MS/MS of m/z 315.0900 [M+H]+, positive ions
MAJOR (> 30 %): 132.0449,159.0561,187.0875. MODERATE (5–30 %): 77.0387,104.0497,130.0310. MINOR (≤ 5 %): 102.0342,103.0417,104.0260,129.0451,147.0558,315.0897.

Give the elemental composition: C17H15ClN2O2. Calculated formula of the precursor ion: C17H16ClN2O2+. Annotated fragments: 159.0561 C9H7N2O+; 147.0558 C8H7N2O+; 129.0451 C8H5N2+; 77.0387 C6H5+. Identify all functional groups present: benzene ring, aryl chloride. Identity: 2-[3-(4-chlorophenoxy)propyl]-1,2-dihydrophthalazin-1-one. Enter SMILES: O=c1c2ccccc2cnn1CCCOc1ccc(Cl)cc1. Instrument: Bruker timsTOF Pro 2. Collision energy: 20/40/60 eV combined. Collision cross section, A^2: 170.8.
